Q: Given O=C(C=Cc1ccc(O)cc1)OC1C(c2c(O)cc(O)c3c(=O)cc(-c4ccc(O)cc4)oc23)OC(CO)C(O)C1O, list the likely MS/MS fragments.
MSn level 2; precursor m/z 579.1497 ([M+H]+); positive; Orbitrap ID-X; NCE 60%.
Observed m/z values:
337.0709:7[C19H13O6+] 323.0919:6[C19H15O5+] 313.0711:55[C17H13O6+] 297.0761:7[C17H13O5+] 295.0604:14[C17H11O5+] 284.0682:11[C16H12O5+] 283.0604:39[C16H11O5+] 271.0602:5[C15H11O5+] 147.0437:100[C9H7O2+] 121.0281:5 119.0488:42[C8H7O+] 91.0539:19[C7H7+]
